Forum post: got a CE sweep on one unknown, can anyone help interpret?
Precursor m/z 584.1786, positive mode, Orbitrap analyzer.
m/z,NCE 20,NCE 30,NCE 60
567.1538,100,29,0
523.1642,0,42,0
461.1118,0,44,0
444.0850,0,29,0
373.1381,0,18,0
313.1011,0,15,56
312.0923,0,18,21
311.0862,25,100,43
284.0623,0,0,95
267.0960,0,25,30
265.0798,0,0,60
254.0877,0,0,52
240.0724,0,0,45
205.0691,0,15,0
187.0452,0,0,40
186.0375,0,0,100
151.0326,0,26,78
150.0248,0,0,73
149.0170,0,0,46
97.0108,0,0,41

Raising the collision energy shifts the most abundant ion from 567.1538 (C31H27N4O3S2+) to 186.0375 (C11H8NS+).
Q: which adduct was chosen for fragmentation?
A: [M+H]+
Q: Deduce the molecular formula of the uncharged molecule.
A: C31H29N5O3S2
Q: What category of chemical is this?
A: Benzenoids > Tetralins
Q: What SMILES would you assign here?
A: OC(=O)c1nc(-c2ccc3c(c2)C(=NNc2nc4ccccc4s2)CCC3)sc1CCCOc1ccc(CN)cc1
